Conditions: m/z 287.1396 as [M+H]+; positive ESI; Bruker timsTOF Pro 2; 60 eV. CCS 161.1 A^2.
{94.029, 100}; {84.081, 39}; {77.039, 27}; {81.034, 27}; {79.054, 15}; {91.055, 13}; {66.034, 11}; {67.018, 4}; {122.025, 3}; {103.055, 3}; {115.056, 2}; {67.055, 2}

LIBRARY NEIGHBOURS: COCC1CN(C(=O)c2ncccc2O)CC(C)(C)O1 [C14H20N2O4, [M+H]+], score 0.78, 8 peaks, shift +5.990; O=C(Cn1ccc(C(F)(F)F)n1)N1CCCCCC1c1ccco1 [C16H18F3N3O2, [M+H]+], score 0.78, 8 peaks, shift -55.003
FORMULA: C16H18N2O3
SMILES: C(=O)(c1ncccc1O)N1CCCCCC1c1ccco1
